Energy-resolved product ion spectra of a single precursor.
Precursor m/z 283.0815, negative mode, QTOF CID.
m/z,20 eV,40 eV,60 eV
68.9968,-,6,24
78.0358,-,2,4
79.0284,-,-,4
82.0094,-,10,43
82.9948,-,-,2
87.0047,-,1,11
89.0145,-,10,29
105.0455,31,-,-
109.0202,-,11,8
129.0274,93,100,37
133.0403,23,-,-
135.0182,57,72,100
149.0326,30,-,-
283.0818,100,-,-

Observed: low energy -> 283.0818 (C12H10F3N4O-) base peak; high energy -> 135.0182 (C4H2F3N2-) base peak.
adduct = [M-H]-
fragments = 149.0326 C5H4F3N2-, 135.0182 C4H2F3N2-, 133.0403 C7H5N2O-, 129.0274 C5H3F2N2-, 109.0202 C5H2FN2-, 105.0455 C6H5N2-, 89.0145 C5HN2-, 68.9968 CF3-
formula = C12H11F3N4O
name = N-[(pyridin-3-yl)methyl]-2-[3-(trifluoromethyl)-1H-pyrazol-1-yl]acetamide
smiles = O=C(Cn1ccc(C(F)(F)F)n1)NCc1cccnc1
